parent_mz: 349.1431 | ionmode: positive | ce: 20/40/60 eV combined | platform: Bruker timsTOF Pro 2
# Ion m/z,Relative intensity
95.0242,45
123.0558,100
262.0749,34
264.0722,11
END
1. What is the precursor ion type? [M+H]+
2. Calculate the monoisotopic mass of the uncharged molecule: 348.1353
3. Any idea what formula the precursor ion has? C17H22ClN4O2+
4. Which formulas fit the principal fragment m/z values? 262.0749 C13H13ClN3O+; 123.0558 C6H7N2O+; 95.0242 C4H3N2O+
5. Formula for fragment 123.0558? C6H7N2O+
6. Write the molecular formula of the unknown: C17H21ClN4O2
7. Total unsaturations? 9
8. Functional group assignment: amide; tertiary amine; benzene ring; morpholine; pyrazole; aryl chloride
9. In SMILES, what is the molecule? CCn1cc(C(=O)Nc2ccc(CN3CCOCC3)c(Cl)c2)cn1
10. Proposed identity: N-{3-chloro-4-[(morpholin-4-yl)methyl]phenyl}-1-ethyl-1H-pyrazole-4-carboxamide
